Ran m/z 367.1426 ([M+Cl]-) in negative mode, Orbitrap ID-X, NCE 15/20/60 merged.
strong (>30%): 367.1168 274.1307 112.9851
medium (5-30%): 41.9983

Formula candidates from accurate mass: C18H24N2O4 (-1.2 ppm), C18H30ClFS (-2.6 ppm), C13H27F3N2O2S (-4.0 ppm); 20 CHNOPSFCl formulas within 5 ppm. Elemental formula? C18H24N2O4. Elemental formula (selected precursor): C18H24ClN2O4-. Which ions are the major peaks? 41.9983 CNO-. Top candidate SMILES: c1ccc2c(c1CCC(=O)NCC1CCN(C(C)=O)CC1)OCO2.
